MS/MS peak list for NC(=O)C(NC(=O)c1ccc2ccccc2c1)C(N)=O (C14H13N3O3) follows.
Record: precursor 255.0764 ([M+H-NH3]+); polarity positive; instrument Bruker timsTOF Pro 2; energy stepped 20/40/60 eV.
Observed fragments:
x: 77.0390; h: 39
x: 101.0391; h: 25
x: 115.0549; h: 22
x: 126.0467; h: 32
x: 127.0546; h: 999
x: 129.0698; h: 23
x: 139.0546; h: 282
x: 141.0701; h: 44
x: 155.0499; h: 977
x: 166.0656; h: 307
x: 167.0725; h: 176
x: 168.0812; h: 296
x: 194.0603; h: 89
x: 211.0870; h: 261
x: 212.0709; h: 56
x: 238.0501; h: 39
